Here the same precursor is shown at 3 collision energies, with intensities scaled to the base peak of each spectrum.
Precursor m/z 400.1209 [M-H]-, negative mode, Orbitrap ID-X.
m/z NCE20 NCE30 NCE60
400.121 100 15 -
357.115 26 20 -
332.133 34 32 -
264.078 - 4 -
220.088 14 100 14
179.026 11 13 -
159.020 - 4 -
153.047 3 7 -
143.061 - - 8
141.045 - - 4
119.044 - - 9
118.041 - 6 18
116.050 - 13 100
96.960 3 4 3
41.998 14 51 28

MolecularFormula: C22H16FN5O2. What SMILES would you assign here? NC(=O)c1cc(NC(=O)c2cn(-c3ccccc3)nc2-c2ccncc2)ccc1F.
